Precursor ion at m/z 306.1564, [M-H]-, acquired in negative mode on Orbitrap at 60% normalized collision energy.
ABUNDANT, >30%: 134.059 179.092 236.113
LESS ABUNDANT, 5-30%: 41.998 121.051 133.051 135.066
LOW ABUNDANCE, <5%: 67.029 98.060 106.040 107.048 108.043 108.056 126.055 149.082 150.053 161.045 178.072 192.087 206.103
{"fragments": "236.113 C10H14N5O2-, 179.092 C8H11N4O-, 133.051 C6H5N4-", "formula": "C14H21N5O3", "rdbe": "7", "smiles": "CCCC(=O)NCC(=O)Nc1cnc(N2CCOCC2)nc1"}
